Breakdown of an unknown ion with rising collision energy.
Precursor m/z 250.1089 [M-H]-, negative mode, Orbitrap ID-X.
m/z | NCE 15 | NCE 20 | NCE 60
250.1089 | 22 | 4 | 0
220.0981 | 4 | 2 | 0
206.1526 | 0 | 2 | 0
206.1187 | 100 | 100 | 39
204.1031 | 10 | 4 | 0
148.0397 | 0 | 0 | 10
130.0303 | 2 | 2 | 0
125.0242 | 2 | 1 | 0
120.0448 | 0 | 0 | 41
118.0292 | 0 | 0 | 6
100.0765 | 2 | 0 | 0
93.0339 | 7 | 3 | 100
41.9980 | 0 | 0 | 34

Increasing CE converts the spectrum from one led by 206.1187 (C12H16NO2-) to one led by 93.0339 (C6H5O-).
- What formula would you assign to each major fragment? 206.1187 C12H16NO2-; 204.1031 C12H14NO2-; 148.0397 C8H6NO2-; 120.0448 C7H6NO-; 93.0339 C6H5O-; 41.9980 CNO-
- Formula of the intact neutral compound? C13H17NO4
- Putative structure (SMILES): CC(C)(C)C(=O)NC(C(=O)O)c1ccc(O)cc1
